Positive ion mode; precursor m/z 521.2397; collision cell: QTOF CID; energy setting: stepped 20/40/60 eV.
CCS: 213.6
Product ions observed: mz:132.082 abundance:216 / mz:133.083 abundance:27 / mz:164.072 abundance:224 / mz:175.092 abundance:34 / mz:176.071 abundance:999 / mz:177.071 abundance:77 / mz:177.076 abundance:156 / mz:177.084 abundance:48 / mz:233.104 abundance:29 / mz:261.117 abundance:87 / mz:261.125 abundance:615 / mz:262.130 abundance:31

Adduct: [2M+H]+
Neutral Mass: 260.1161
Formula: C14H16N2O3
Fragments: 261.125 C14H17N2O3+, 176.071 C10H10NO2+, 164.072 C9H10NO2+
Smiles: N1(c2ccc(CNC(=O)C3CC3)cc2)CCOC1=O
